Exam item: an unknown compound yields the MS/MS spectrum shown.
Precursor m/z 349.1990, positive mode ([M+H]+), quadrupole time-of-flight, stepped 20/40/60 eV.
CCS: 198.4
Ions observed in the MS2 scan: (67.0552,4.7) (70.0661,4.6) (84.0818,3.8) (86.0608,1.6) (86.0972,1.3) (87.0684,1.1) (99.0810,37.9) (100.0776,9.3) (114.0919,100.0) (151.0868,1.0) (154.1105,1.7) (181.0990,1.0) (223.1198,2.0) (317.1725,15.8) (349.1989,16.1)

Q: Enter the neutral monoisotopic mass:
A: 348.1910
Q: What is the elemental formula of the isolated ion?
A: C16H25N6O3+
Q: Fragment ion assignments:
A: 317.1725 C15H21N6O2+; 114.0919 C6H12NO+; 99.0810 C6H11O+
Q: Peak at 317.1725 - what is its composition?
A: C15H21N6O2+
Q: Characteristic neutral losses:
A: CH4O (methanol) to 317.1725
Q: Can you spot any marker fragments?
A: 100.0776 = methylene-morpholinium
Q: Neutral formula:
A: C16H24N6O3
Q: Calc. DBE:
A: 8
Q: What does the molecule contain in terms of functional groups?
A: methoxy; tertiary amine; morpholine
Q: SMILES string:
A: COC1(c2noc(-c3cn(CCN4CCOCC4)nn3)n2)CCCC1
Q: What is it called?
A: 4-(2-{4-[3-(1-methoxycyclopentyl)-1,2,4-oxadiazol-5-yl]-1H-1,2,3-triazol-1-yl}ethyl)morpholine
